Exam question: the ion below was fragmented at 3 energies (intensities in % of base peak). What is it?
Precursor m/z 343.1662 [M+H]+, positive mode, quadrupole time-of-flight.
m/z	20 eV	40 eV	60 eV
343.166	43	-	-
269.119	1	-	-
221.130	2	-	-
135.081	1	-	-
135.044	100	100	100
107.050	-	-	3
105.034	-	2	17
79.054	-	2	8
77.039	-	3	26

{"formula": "C19H22N2O4", "smiles": "CCOc1cccc(CNC(=O)N(C)Cc2ccc3c(c2)OCO3)c1"}
